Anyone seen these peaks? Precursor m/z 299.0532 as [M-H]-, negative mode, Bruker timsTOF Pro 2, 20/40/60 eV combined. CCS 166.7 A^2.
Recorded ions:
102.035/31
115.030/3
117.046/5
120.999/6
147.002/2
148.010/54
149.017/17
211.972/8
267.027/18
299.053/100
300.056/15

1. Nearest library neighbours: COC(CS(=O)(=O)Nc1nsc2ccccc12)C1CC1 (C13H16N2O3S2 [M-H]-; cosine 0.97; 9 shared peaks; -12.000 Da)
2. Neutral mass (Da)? 300.0602
3. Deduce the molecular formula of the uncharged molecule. C12H16N2O3S2
4. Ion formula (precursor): C12H15N2O3S2-
5. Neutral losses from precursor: CH4O (methanol) to 267.027
6. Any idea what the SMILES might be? CCC(CS(=O)(=O)Nc1nsc2ccccc12)OC
